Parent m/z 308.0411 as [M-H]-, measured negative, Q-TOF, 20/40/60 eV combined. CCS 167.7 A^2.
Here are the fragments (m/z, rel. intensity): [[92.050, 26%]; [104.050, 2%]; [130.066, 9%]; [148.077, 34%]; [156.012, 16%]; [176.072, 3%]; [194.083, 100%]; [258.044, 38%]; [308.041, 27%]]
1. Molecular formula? C11H13F2NO5S
2. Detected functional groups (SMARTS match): carboxylic acid; sulfone; alcohol; aniline nitrogen; benzene ring
3. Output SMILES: CC(O)(CNc1ccccc1S(=O)(=O)C(F)F)C(=O)O
